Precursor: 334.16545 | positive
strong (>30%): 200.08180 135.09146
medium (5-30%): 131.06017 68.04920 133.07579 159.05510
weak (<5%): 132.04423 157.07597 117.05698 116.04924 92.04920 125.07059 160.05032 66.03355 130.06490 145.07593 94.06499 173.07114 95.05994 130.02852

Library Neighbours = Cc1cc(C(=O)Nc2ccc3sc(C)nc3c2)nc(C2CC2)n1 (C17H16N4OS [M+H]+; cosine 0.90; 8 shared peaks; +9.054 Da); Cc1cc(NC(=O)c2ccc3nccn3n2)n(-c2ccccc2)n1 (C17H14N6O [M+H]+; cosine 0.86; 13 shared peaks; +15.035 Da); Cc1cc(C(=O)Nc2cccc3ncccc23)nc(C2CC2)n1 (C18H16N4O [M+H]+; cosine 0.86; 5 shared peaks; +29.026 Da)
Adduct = [M+H]+
Formula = C19H19N5O
Precursor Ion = C19H20N5O+
Fragments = 200.08180 C11H10N3O+; 159.05510 C9H7N2O+; 135.09146 C8H11N2+; 133.07579 C8H9N2+; 131.06017 C8H7N2+
Smiles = Cc1cc(C(=O)Nc2cc(C)nn2-c2ccccc2)nc(C2CC2)n1
Instrument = Orbitrap ID-X
Collision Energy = NCE 60
